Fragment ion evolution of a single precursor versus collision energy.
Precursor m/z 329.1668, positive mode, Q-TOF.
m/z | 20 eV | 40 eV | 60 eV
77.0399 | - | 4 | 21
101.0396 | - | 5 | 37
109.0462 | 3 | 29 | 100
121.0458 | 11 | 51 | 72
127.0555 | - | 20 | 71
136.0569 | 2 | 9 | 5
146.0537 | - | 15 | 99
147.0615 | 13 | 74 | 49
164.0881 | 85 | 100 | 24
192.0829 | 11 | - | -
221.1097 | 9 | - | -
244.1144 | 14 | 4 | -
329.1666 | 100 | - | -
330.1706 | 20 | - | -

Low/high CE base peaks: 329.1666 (C19H22FN2O2+) / 109.0462 (C7H6F+).
{"adduct": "[M+H]+", "fragments": "244.1144 C15H15FNO+, 192.0829 C11H11FNO+, 164.0881 C10H11FN+, 147.0615 C10H8F+, 146.0537 C10H7F+, 121.0458 C8H6F+, 109.0462 C7H6F+", "formula": "C19H21FN2O2", "name": "N-cyclopropyl-2-(4-fluorophenyl)-2-{4H,5H,6H,7H,8H-furo[3,2-c]azepin-5-yl}acetamide", "smiles": "O=C(NC1CC1)C(c1ccc(F)cc1)N1CCCc2occc2C1"}
